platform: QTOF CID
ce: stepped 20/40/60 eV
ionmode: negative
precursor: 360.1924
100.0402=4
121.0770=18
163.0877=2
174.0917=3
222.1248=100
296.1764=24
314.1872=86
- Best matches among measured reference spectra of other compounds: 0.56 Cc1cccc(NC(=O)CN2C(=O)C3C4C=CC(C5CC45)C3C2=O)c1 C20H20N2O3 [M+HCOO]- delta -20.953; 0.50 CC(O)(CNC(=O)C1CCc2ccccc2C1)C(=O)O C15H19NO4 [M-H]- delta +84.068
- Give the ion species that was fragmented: [M+HCOO]-
- Candidate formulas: C18H25N3O2 (-1.5 ppm), C13H25F4N3O (+2.6 ppm), C16H24F3N3 (+6.2 ppm); 18 CHNOPSFCl formulas within 10 ppm
- Elemental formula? C18H25N3O2
- Report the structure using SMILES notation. Cc1n[nH]c(C)c1C(C)CC(=O)NCC(O)Cc1ccccc1
